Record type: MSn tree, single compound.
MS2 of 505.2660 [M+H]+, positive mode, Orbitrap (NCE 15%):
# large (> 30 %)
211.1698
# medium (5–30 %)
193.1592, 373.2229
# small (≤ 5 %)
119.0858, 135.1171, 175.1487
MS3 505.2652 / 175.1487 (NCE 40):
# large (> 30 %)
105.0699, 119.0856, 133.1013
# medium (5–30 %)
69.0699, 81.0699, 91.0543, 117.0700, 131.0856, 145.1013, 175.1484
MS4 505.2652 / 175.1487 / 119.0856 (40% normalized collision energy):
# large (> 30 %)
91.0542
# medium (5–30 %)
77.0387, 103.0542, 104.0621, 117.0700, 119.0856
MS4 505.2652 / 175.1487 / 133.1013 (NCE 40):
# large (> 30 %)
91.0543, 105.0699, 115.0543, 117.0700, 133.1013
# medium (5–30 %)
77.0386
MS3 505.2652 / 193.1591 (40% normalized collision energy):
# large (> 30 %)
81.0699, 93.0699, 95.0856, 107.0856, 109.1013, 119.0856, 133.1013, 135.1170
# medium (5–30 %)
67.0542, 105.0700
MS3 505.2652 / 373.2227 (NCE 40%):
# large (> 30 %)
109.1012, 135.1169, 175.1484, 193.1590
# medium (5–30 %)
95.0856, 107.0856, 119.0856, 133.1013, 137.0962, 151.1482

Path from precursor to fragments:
C24H41O11+, minus C11H22O11 gives C13H19+, minus C4H8 gives C9H11+
C24H41O11+, minus C11H22O11 gives C13H19+, minus C3H6 gives C10H13+
C24H41O11+, minus C11H20O10 gives C13H21O+
C24H41O11+, minus C5H8O4 gives C19H33O7+
Give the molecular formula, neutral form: C24H40O11. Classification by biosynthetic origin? Terpenoids; Apocarotenoids. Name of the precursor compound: 2-Cyclohexen-1-one, 3,5,5-trimethyl-4-(3-((6-O-beta-D-xylopyranosyl-beta-D-glucopyranosyl)oxy)butyl)-. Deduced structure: CC1=CC(=O)CC(C)(C)C1CCC(C)OC1OC(COC2OCC(O)C(O)C2O)C(O)C(O)C1O.
